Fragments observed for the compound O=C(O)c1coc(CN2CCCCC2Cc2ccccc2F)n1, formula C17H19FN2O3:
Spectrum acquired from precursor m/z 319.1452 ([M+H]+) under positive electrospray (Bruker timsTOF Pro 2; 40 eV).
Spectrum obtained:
# m/z	int	Ion
84.080	19	C5H10N+
109.044	28	C7H6F+
123.059	4	C8H8F+
135.060	4	C9H8F+
147.059	4	C10H8F+
206.134	100	C13H17FN+
207.132	2
Collision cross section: 168.7
